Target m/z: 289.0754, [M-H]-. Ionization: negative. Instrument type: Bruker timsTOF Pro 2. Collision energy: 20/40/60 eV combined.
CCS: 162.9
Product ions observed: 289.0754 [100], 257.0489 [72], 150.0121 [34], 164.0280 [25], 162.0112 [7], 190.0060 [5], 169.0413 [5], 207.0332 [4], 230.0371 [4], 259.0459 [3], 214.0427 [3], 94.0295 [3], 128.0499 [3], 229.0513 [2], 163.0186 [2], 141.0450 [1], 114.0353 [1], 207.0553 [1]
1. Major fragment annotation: 257.0489 C14H10ClN2O-, 230.0371 C13H9ClNO-, 207.0332 C10H8ClN2O-, 190.0060 C10H5ClNO-, 169.0413 C10H5N2O-, 164.0280 C9H7ClN-, 162.0112 C9H5ClN-, 150.0121 C8H5ClN-
2. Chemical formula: C15H15ClN2O2
3. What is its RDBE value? 9
4. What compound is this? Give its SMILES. C#CC(COC)NC(=O)Cc1c[nH]c2cccc(Cl)c12
